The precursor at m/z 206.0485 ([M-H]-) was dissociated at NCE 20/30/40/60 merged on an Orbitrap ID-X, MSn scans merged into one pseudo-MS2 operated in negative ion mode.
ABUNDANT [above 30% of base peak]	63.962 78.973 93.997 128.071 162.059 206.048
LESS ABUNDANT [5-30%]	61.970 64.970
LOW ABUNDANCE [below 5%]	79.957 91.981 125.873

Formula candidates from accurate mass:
C10H10ClN3 (-2.6 ppm), C8H14FNS2 (+2.9 ppm), C7H13NO4S (-3.6 ppm), C5H7F2N5O2 (-4.9 ppm); 5 CHNOPSFCl formulas within 5 ppm
Formula:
C7H13NO4S
Fragment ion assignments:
162.059 C6H12NO2S-, 128.071 C6H10NO2-, 93.997 CH4NO2S-, 78.973 HNO2S-, 64.970 HO2S-, 63.962 O2S-, 61.970 NOS-
What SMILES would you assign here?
CS(=O)(=O)N1CCC(C(=O)O)CC1
